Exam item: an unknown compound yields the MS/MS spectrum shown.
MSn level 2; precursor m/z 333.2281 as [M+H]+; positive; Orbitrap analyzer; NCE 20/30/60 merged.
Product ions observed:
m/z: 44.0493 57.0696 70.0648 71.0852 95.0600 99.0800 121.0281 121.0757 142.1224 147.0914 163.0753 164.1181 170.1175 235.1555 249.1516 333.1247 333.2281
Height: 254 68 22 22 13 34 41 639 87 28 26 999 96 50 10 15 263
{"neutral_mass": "332.2212", "precursor_ion": "C18H29N4O2+", "fragments": "170.1175 C9H16NO2+, 164.1181 C9H14N3+, 142.1224 C8H16NO+, 121.0757 C7H9N2+, 44.0493 C2H6N+", "diagnostic_ions": "57.0696 = butyl cation", "formula": "C18H28N4O2", "rdbe": "7", "groups": "amide; aniline nitrogen; pyridine; piperazine", "smiles": "CC(NC(=O)CC(C)(C)C)C(=O)N1CCN(c2ccccn2)CC1", "name": "3,3-DIMETHYL-N-{1-OXO-1-[4-(PYRIDIN-2-YL)PIPERAZIN-1-YL]PROPAN-2-YL}BUTANAMIDE"}
